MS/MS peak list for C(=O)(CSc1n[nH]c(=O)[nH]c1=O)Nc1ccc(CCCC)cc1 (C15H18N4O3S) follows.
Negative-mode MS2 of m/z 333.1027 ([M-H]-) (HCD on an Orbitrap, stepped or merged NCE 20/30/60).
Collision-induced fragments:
41.9979	33
57.9750	14
58.9954	11
71.9668	7
86.9903	14
140.9756	15
142.9786	11
183.9814	25
220.0794	8
259.1193	13
289.1124	9
333.1022	100
